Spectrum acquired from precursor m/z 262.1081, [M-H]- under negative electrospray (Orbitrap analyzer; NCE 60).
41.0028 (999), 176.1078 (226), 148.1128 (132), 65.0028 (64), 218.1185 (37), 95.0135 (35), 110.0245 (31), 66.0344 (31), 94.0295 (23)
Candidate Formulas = C14H17NO4 (-1.5 ppm), C9H17F4NO3 (+3.5 ppm), C7H14FN7O3 (+4.4 ppm); 8 CHNOPSFCl formulas within 5 ppm
Formula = C14H17NO4
Rdbe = 7
Smiles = O=C(O)c1ccc(C(=O)N2CC3CCCCC3C2)o1
